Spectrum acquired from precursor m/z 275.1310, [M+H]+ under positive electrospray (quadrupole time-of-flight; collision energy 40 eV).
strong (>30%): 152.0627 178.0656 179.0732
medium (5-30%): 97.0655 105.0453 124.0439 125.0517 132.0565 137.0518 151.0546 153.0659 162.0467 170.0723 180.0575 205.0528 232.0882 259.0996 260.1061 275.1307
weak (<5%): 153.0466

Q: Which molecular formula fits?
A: C14H15FN4O
Q: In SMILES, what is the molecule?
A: CC1(C)CC1C(=O)Nc1ccc(-n2cncn2)c(F)c1
Q: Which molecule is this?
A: (1S)-N-[3-fluoro-4-(1H-1,2,4-triazol-1-yl)phenyl]-2,2-dimethylcyclopropane-1-carboxamide
